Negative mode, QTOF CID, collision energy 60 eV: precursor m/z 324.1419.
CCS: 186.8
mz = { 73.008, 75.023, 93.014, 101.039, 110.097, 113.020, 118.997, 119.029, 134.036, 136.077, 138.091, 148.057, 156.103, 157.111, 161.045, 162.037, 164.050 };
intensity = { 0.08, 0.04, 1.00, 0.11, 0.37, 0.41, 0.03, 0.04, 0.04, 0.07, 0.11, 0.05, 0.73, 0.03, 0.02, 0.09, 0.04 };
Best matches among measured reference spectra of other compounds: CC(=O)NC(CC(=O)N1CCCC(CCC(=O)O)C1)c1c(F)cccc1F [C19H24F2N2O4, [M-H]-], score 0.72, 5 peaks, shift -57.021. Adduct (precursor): [M-H]-. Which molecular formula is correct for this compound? C17H21F2NO3. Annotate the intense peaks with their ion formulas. 156.103 C8H14NO2-, 113.020 C6H3F2-, 93.014 C6H2F-. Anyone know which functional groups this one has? carboxylic acid, amide, benzene ring, piperidine, aryl fluoride. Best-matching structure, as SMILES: O=C(O)CCC1CCCCN1C(=O)CCc1cc(F)ccc1F.
